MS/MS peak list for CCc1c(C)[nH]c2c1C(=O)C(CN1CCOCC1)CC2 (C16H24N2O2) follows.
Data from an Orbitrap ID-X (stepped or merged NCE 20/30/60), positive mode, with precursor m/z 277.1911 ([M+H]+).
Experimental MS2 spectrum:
**above 30% of base peak** 100.075 [C5H10NO+]
**5-30%** 56.049 [C3H6N+]; 70.065 [C4H8N+]; 277.191 [C16H25N2O2+]
**below 5%** 72.080 [C4H10N+]
